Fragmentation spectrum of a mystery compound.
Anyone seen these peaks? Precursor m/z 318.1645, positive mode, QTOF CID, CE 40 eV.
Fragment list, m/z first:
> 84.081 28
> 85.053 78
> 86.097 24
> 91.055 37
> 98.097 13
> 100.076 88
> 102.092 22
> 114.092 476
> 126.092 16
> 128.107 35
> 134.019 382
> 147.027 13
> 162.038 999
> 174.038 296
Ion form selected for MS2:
[M+H]+
Molecular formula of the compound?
C17H23N3OS
Detected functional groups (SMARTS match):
secondary amine; tertiary amine; benzene ring; morpholine; thiazole
Exam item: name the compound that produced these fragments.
[(4-ethylmorpholin-2-yl)methyl][(4-phenyl-1,3-thiazol-2-yl)methyl]amine
Compound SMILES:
C(NCc1nc(-c2ccccc2)cs1)C1CN(CC)CCO1
